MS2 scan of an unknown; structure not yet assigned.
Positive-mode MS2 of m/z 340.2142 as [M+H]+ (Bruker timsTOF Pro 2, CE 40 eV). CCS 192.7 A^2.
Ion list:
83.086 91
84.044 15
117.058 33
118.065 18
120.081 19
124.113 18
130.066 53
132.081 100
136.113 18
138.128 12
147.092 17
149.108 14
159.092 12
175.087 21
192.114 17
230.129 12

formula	C19H25N5O
smiles	Cc1c(C(=O)N2CCCC2c2cccnc2)nnn1CC1CCCC1
